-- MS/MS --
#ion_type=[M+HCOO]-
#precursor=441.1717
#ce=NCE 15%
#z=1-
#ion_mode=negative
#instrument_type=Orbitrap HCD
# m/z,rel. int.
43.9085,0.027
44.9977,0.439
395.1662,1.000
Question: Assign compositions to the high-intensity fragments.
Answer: 395.1662 C20H23N6OS-
Question: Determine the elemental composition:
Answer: C20H24N6OS
Question: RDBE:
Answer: 12
Question: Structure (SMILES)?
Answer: O=C(CN1CCC(Cn2ccnn2)CC1)NC(c1ccccc1)c1nccs1
